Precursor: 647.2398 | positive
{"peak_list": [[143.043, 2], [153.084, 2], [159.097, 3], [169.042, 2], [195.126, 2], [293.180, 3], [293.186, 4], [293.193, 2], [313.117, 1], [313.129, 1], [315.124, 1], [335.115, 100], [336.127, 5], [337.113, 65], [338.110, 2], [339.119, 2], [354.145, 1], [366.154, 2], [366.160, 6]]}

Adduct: [2M+Na]+
Formula: C15H21ClN2O3
Groups: amide; tertiary amine; benzene ring; morpholine; aryl chloride
Smiles: CCOc1cc(Cl)ccc1CNC(=O)C1CN(C)CCO1
Instrument: Bruker timsTOF Pro 2
Collision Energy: 20/40/60 eV combined
Ccs: 246.2
